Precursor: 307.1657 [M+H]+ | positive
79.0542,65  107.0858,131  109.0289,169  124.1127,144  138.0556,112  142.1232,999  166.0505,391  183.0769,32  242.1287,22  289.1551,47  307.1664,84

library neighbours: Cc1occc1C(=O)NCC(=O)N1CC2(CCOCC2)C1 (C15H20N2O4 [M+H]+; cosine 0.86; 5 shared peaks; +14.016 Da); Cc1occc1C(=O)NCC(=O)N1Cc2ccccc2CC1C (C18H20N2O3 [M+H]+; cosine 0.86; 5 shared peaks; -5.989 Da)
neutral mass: 306.1580
candidate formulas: C16H28ClFS (0.0 ppm), C16H22N2O4 (+1.5 ppm), C9H19F5N6 (-2.3 ppm), C17H18N6 (-2.8 ppm), C14H27O5P (-3.9 ppm); 24 CHNOPSFCl formulas within 10 ppm
formula: C16H22N2O4
groups: amide, alcohol, pyrrolidine, furan
smiles: Cc1occc1C(=O)NCC(=O)N1CCC(O)C12CCCC2
instrument: Bruker timsTOF Pro 2
collision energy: 20 eV
ccs: 174.7
